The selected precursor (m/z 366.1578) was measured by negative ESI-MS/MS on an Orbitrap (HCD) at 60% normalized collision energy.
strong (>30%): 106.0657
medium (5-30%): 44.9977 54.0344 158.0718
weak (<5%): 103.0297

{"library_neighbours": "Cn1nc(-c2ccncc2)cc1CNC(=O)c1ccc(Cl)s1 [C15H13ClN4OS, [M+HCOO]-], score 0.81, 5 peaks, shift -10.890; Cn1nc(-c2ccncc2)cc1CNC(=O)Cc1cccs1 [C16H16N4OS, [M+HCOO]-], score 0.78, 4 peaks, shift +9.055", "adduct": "[M+HCOO]-", "neutral_mass": "321.1590", "candidate_formulas": "C15H20FN5O2 (-1.6 ppm), C18H19N5O (+2.0 ppm), C10H23N7O3S (+4.0 ppm), C10H23F4N5S (-4.5 ppm); 14 CHNOPSFCl formulas within 5 ppm", "formula": "C18H19N5O", "smiles": "Cc1ccccc1NC(=O)NCc1cc(-c2ccncc2)nn1C"}
